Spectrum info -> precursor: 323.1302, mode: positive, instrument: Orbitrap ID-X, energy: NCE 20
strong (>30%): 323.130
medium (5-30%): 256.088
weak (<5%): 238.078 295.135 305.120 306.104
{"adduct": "[M+H]+", "neutral_mass": "322.1230", "formula": "C18H15FN4O", "fragments": "305.120 C18H14FN4+", "groups": "amide, aniline nitrogen, benzene ring, pyrimidine, aryl fluoride", "smiles": "O=C(NC1CC1)c1nc(Nc2ccc(F)cc2)c2ccccc2n1", "name": "N-cyclopropyl-4-[(4-fluorophenyl)amino]quinazoline-2-carboxamide"}
